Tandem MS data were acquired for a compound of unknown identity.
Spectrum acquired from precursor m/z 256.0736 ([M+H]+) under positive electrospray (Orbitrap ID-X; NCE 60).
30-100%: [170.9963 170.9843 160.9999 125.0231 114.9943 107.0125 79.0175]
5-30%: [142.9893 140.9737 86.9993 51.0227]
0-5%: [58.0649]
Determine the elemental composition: C12H14ClNO3
Candidate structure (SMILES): CCOc1cc(C(=O)NC2CC2)cc(Cl)c1O
